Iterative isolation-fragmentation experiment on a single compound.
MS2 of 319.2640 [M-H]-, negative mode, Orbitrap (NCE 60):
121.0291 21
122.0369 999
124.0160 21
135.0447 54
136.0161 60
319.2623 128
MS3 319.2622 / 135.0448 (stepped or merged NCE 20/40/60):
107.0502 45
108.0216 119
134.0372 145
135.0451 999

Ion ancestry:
C21H35O2-, minus C13H28 gives C8H7O2-
Q: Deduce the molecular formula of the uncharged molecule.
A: C21H36O2
Q: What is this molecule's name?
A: 3-Pentadecylcatechol
Q: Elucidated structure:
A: CCCCCCCCCCCCCCCc1cccc(O)c1O
